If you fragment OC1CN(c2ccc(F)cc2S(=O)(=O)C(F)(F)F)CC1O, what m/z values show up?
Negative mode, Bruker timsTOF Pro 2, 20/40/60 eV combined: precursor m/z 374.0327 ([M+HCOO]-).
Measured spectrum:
82.961  0.15
132.957  0.31
194.063  0.13
201.998  0.26
258.024  0.64
284.001  0.47
328.027  1.00
374.034  0.17
